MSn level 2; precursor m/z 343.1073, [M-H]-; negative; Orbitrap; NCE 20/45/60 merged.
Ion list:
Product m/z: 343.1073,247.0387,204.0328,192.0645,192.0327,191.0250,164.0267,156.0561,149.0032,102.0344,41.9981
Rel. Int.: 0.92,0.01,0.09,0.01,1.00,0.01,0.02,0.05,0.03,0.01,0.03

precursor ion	C16H16ClN6O-
fragments	204.0328 C10H7ClN3-, 192.0327 C9H7ClN3-, 156.0561 C9H6N3-, 41.9981 CNO-
formula	C16H17ClN6O
rdbe	11
smiles	Cc1nn(C)cc1C(=O)NCCc1nc(-c2ccc(Cl)cc2)n[nH]1
